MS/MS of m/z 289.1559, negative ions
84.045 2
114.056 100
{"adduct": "[M-H]-", "formula": "C16H22N2O3", "fragments": "114.056 C5H8NO2-", "smiles": "c1ccccc1C(C(=O)N1CCC(C(=O)O)C1)N(C)CC", "instrument": "Bruker timsTOF Pro 2", "collision_energy": "40 eV", "ccs": "176.7"}
